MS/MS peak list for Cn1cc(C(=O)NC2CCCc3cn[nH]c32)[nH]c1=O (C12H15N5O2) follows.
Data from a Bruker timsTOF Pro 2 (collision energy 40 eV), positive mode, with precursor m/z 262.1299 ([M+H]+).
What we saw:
121.076:999[C7H9N2+] 94.066:189[C6H8N+] 125.035:137[C5H5N2O2+] 77.039:43 104.050:33[C7H6N+] 80.050:30[C5H6N+]
